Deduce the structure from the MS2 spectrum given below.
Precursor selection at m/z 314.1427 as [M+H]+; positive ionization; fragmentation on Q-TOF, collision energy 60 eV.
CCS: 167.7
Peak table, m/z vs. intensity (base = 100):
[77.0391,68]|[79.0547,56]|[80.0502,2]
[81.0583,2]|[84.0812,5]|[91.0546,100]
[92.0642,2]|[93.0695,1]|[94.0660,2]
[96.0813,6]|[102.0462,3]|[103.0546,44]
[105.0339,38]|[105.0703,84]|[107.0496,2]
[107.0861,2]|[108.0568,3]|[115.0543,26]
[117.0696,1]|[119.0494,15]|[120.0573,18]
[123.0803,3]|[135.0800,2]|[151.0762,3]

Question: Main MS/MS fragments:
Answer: 120.0573 C8H8O+; 119.0494 C8H7O+; 115.0543 C9H7+; 105.0703 C8H9+; 103.0546 C8H7+; 91.0546 C7H7+; 79.0547 C6H7+; 77.0391 C6H5+
Question: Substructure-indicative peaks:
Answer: 77.0391 = phenyl
Question: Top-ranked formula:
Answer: C15H23NO4S
Question: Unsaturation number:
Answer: 5
Question: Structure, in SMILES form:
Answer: COc1ccc(S(=O)(=O)N2CC(C)C(CO)C2)c(C)c1C
